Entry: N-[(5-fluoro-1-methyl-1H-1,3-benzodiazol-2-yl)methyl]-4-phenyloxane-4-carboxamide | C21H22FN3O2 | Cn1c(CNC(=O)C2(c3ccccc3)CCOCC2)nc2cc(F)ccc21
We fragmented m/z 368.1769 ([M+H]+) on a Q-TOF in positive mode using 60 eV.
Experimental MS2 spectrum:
Mz = [91.0547, 163.0674, 131.0860, 103.0547, 105.0702, 128.0625, 117.0706, 115.0545, 116.0620, 143.0860, 77.0391, 127.0547, 146.0404, 110.0405, 79.0545, 136.0560, 83.0493, 95.0296, 148.0434]
intensity = [100, 65, 52, 47, 35, 33, 21, 17, 13, 11, 7, 6, 4, 4, 3, 3, 2, 2, 2]
assignment = ["C7H7+", "C9H8FN2+", "C10H11+", "C8H7+", "C8H9+", "", "", "C9H7+", "", "C11H11+", "C6H5+", "C10H7+", "C9H5FN+", "", "C6H7+", "", "C5H7O+", "", "C8H5FN2+"]
